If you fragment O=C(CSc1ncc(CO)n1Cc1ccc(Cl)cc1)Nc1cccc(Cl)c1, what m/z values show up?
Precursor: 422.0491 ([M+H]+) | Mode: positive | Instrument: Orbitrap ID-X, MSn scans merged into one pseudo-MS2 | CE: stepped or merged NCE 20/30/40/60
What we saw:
125.0155:1.00 = C7H6Cl+ | 422.0488:0.31 = C19H18Cl2N3O2S+ | 89.0384:0.26 = C7H5+ | 127.0323:0.19 = C5H7N2S+ | 153.0116:0.18 = C6H5N2OS+ | 265.0196:0.17 = C12H10ClN2OS+ | 98.9995:0.13 | 94.0525:0.13 = C5H6N2+ | 295.0303:0.12 = C13H12ClN2O2S+ | 63.0228:0.11 | 90.0463:0.10 = C7H6+ | 98.0058:0.10 | 280.0308:0.09 = C12H11ClN3OS+ | 72.9838:0.07 | 71.9901:0.07 = C2H2NS+ | 54.0337:0.06 | 67.0416:0.06 | 81.0446:0.06 = C4H5N2+ | 404.0382:0.03 = C19H16Cl2N3OS+ | 164.0262:0.03
